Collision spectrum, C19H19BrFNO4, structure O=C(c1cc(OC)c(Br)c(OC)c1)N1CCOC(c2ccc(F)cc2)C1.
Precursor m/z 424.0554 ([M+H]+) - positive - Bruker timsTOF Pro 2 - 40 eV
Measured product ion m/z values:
strong (>30%): 242.966 [C9H8BrO3+]
medium (5-30%): 258.105 257.097 214.971 201.946 199.947 [C7H5BrO2+] 186.976 123.025 [C7H4FO+] 108.058
